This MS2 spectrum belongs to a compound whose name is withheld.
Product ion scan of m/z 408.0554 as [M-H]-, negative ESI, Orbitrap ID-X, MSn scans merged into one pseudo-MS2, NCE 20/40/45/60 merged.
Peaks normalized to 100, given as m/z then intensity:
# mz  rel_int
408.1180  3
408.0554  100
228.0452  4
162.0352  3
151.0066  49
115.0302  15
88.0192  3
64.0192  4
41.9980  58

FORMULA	C21H13ClFN3O3
SMILES	O=C(Cn1cccc(-c2nc(-c3ccccc3Cl)no2)c1=O)c1ccc(F)cc1
